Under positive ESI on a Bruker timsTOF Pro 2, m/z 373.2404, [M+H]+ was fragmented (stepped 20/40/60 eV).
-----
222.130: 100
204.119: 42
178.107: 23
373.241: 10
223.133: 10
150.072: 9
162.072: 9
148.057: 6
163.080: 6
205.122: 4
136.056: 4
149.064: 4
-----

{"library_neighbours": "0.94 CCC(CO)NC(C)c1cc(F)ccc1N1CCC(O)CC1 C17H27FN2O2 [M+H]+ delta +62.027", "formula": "C21H29FN4O", "fragments": "222.130 C13H17FNO+, 204.119 C13H15FN+, 150.072 C9H9FN+", "smiles": "CC(Nc1nccc(C(C)(C)C)n1)c1cc(F)ccc1N1CCC(O)CC1"}
